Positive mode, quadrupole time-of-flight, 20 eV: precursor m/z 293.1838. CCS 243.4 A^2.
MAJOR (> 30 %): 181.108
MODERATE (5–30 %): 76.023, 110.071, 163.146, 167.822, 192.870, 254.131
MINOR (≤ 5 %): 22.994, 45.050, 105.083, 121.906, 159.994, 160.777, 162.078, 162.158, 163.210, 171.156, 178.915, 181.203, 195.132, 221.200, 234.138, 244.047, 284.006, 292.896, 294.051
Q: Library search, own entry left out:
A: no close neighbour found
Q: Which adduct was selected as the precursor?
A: [M+H]+
Q: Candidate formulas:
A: C12H20N8O (+1.8 ppm), C10H25N6O2P (-3.9 ppm), C14H26F2N2S (-6.7 ppm), C14H29ClN2S (+8.6 ppm); 14 CHNOPSFCl formulas within 10 ppm
Q: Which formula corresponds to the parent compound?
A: C12H20N8O
Q: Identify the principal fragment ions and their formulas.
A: 181.108 C8H13N4O+, 162.078 C7H8N5+, 110.071 C5H8N3+
Q: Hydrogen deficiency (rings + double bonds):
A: 7
Q: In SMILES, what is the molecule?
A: C1COC(c2nc(C)n[nH]2)CN1Cc1nnnn1CCC
